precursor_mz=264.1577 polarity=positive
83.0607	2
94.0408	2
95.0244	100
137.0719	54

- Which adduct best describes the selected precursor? [M+H]+
- Formulas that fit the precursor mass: C9H22N5O2P (-2.6 ppm), C11H17N7O (+3.7 ppm), C16H19F2N (+7.1 ppm), C10H21N3O5 (+8.8 ppm), C8H21N7OS (-9.1 ppm); 12 CHNOPSFCl formulas within 10 ppm
- Predicted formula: C11H17N7O
- Elucidated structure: CC(C)n1ccc(C(=O)NC(C)(C)c2nnn[nH]2)n1
- Any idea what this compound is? 1-(propan-2-yl)-N-[2-(1H-1,2,3,4-tetrazol-5-yl)propan-2-yl]-1H-pyrazole-3-carboxamide
- Which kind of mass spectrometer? Bruker timsTOF Pro 2
- Energy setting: 40 eV
